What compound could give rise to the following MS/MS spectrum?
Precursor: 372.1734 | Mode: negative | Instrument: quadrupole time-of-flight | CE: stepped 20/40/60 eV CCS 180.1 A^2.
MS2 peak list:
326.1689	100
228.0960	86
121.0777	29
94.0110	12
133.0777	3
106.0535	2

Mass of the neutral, [M+HCOO]- basis: 372.1734 - 44.9982 = 327.1752 Da
Of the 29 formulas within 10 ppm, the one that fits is C16H23F2N3O2 (-1.9 ppm, RDBE 6).
Fragments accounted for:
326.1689 C16H22F2N3O2-, loss of formic acid from the adduct (CH2O2)
228.0960 C10H12F2N3O-, loss of C7H12O3
94.0110 C2H2F2NO-, loss of C15H22N2O3
Match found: C16H23F2N3O2 / O=C(N1CCC(c2ccn[nH]2)CC1)C(F)(F)C1(O)CCCCC1
